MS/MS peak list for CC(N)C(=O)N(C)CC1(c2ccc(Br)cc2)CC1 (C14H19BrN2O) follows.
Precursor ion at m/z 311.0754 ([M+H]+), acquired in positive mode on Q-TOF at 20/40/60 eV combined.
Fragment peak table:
# > 30 %
102.0472; 129.0706 [C10H9+]; 130.0782 [C10H10+]; 180.9656 [C8H6Br+]; 208.9966 [C10H10Br+]; 240.0386 [C11H15BrN+]; 311.0759 [C14H20BrN2O+]
# 5–30 %
103.0874 [C4H11N2O+]; 115.0550 [C9H7+]; 128.0624 [C10H8+]; 168.9653 [C7H6Br+]; 268.0336 [C12H15BrNO+]
